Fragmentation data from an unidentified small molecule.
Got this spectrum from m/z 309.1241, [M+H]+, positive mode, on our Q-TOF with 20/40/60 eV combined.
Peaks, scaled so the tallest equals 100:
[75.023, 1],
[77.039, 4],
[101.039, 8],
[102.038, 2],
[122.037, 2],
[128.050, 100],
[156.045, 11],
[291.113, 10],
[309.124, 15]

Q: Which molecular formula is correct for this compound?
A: C18H16N2O3
Q: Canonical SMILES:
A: COc1cc(NC(=O)c2nccc3ccccc23)cc(OC)c1
